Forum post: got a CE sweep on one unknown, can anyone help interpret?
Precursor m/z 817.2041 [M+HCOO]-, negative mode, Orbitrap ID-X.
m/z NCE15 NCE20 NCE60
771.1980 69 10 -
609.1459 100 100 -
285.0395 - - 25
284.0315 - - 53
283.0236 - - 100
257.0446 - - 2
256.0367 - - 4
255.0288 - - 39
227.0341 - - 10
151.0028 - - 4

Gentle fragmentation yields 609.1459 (C27H29O16-) as the main ion, while stronger fragmentation makes 283.0236 (C15H7O6-) the main ion.
- Note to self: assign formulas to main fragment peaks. 771.1980 C33H39O21-, 609.1459 C27H29O16-, 285.0395 C15H9O6-, 284.0315 C15H8O6-, 283.0236 C15H7O6-, 255.0288 C14H7O5-
- Based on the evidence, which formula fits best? C33H40O21
- What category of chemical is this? Phenylpropanoids and polyketides / Flavonoids
- NP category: Shikimates and Phenylpropanoids > Flavonoids > Flavonols
- Record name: Kaempferol 3-sophoroside-7-glucoside
- What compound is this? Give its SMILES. O=c1c(OC2OC(CO)C(O)C(O)C2OC2OC(CO)C(O)C(O)C2O)c(-c2ccc(O)cc2)oc2cc(OC3OC(CO)C(O)C(O)C3O)cc(O)c12
- Taxa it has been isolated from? Equisetum ramosissimum, Crocus sativus and others
